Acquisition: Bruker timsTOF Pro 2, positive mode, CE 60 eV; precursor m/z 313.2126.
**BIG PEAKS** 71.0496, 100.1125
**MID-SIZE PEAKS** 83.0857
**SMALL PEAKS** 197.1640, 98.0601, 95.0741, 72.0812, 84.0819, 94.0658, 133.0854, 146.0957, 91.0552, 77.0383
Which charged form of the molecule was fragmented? [M+H]+
Mass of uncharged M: 312.2049
Write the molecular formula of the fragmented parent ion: C16H29N2O4+
Write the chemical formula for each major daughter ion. 197.1640 C11H21N2O+, 100.1125 C6H14N+, 83.0857 C6H11+, 71.0496 C4H7O+
State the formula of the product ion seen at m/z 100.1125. C6H14N+
Precursor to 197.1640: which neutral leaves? C5H8O3
Which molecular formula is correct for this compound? C16H28N2O4
How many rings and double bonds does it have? 4
Substructures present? amide
Predicted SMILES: CCCC(C)(CNC(=O)C1CCCO1)NC(=O)C1CCCO1
